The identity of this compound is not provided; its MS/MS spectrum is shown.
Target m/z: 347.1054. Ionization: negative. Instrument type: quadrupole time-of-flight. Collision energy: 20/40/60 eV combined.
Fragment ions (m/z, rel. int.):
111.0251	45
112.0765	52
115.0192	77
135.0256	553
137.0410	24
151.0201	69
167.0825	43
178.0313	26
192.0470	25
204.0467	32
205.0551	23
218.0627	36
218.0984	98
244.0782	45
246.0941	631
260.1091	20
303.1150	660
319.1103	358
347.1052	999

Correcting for [M-H]-, the parent compound comes out at 347.1054 + 1.0073 = 348.1127 Da.
A 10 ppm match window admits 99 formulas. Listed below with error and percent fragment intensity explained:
C10H17FN8O3S -0.5 ppm, 96%
C17H17FN2O5 +1.5 ppm, 100%
C15H19F3N2O2S +2.1 ppm, 98%
C12H18ClFN6O3 +4.0 ppm, 94%
The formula C17H17FN2O5 best accounts for the observed fragments, at +1.5 ppm and RDBE 10.
Peak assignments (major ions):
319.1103 C16H16FN2O4-, loss of carbon monoxide (CO)
303.1150 C16H16FN2O3-, loss of carbon dioxide (CO2)
246.0941 C14H13FNO2-, loss of C3H3NO3
218.0984 C13H13FNO-, loss of C4H3NO4
135.0256 C8H4FO-, loss of C9H12N2O4
115.0192 C8H3O-, loss of C9H13FN2O4
112.0765 C6H10NO-, loss of C11H6FNO4
Annotated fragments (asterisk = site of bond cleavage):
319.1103 *NC(=O)C1CCC(C(*)=O)N(C(=O)c2coc3ccc(F)cc23)C1
303.1150 *C1CCC(C(=O)NC)CN1C(=O)c1coc2ccc(F)cc12
246.0941 *C1CCC(*)N(C(=O)c2coc3ccc(F)cc23)C1
135.0256 *c1coc2ccc(F)cc12
We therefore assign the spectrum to CNC(=O)C1CCC(C(=O)O)N(C(=O)c2coc3ccc(F)cc23)C1, a compound of formula C17H17FN2O5.
Why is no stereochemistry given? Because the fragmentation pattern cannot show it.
